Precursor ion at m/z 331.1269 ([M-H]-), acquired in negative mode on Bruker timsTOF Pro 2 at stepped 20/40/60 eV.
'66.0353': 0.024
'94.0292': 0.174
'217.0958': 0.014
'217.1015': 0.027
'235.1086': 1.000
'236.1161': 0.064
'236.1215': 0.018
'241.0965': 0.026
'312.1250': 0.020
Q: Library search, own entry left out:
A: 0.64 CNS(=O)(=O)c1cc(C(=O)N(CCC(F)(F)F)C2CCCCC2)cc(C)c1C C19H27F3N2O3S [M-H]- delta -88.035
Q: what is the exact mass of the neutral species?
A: 332.1348
Q: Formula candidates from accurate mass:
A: C13H24N4O2S2 (+0.3 ppm), C15H19F3N2O3 (-1.8 ppm), C8H22ClFN8OS (+9.6 ppm); 60 CHNOPSFCl formulas within 10 ppm
Q: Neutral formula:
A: C15H19F3N2O3
Q: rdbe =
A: 6
Q: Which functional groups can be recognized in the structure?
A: amide, alcohol, pyridine, trifluoromethyl
Q: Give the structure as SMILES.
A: CC(Oc1ncccc1C(=O)NCC1(CCO)CC1)C(F)(F)F
Q: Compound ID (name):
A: N-{[1-(2-hydroxyethyl)cyclopropyl]methyl}-2-[(1,1,1-trifluoropropan-2-yl)oxy]pyridine-3-carboxamide
